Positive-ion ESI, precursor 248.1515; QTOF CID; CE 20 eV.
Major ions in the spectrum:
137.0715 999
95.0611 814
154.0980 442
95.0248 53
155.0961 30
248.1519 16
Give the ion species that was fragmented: [M+H]+
Elemental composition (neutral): C12H17N5O
Any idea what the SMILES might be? CC(NC(=O)c1ccn(C(C)C)n1)c1cc[nH]n1
